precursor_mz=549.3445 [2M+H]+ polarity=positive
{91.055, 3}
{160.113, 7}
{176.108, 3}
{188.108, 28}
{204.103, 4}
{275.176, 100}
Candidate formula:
C16H22N2O2
Anyone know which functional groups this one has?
amide; benzene ring; pyrrolidine
Write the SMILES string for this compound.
CC(C)C(=O)NCc1ccc(C(=O)N2CCCC2)cc1
Which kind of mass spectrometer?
Bruker timsTOF Pro 2
Collision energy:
20/40/60 eV combined
CCS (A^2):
228.8
